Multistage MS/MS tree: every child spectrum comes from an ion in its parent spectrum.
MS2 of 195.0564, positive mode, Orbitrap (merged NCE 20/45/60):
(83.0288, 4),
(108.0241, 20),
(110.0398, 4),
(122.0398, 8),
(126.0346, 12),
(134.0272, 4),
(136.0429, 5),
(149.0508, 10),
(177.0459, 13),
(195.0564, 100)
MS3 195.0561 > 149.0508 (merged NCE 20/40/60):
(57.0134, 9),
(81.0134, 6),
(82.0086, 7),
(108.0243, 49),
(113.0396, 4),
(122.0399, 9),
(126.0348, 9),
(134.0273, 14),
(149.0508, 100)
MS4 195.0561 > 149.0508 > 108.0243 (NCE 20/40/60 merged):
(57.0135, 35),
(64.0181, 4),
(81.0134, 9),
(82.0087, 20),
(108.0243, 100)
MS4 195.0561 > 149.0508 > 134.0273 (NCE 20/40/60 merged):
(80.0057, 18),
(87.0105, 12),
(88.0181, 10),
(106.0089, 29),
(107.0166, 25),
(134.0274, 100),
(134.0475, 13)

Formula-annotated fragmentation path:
C9H8FN2O2+ -(CH2O2)-> C8H6FN2+ -(C2H3N)-> C6H3FN+
C9H8FN2O2+ -(CH2O2)-> C8H6FN2+ -(CH3)-> C7H3FN2+
1. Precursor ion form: [M+H]+
2. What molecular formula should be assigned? C9H7FN2O2
3. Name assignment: 6-fluoro-1-methyl-1H-indazole-7-carboxylic acid
4. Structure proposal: Cn1ncc2ccc(F)c(C(=O)O)c21
